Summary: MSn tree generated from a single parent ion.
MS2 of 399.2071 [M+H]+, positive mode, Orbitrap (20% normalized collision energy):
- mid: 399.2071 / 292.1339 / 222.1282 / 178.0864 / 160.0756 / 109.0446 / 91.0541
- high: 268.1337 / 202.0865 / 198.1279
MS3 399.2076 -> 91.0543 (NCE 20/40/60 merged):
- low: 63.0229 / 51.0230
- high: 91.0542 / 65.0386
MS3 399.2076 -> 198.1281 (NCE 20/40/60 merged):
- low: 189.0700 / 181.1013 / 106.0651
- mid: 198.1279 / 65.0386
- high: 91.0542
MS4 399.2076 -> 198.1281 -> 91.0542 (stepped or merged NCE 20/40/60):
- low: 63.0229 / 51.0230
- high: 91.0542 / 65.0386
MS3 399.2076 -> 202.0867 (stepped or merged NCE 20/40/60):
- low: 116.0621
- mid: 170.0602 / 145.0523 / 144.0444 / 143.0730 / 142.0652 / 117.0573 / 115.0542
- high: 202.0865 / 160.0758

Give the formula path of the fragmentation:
C26H27N2O2+ -(C19H20N2O2)-> C7H7+
C26H27N2O2+ -(C12H11NO2)-> C14H16N+ -(C7H9N)-> C7H7+
C26H27N2O2+ -(C14H15N)-> C12H12NO2+
Formula	C26H26N2O2
Name	TRPM8 antagonist 2
Smiles	COC(=O)C(Cc1c[nH]c2ccccc12)N(Cc1ccccc1)Cc1ccccc1
